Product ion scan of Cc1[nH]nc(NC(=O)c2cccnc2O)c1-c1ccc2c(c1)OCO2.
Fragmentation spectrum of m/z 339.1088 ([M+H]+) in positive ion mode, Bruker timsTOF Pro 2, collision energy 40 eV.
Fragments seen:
321.099 (10), 293.097 (2), 218.093 (100), 201.067 (5), 188.083 (5), 171.056 (3), 147.057 (4), 146.061 (3), 122.024 (46), 94.029 (7)
